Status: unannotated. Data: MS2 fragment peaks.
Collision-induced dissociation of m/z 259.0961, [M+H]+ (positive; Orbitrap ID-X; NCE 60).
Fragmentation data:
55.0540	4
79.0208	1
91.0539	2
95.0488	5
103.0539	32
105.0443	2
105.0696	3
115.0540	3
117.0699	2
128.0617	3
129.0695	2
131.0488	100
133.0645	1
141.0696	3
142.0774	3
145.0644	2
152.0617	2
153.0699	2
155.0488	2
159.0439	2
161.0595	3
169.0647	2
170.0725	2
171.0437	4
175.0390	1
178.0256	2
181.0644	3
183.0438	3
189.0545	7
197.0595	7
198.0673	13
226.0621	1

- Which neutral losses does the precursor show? C4H8O2 (C4H8O2) to 171.0437
- What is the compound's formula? C15H14O4
- Functional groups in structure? ketone; methoxy; benzene ring
- Candidate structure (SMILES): C=C(C)C(=O)Cc1c(OC)ccc2ccc(=O)oc12
- Annotated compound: Murrayone
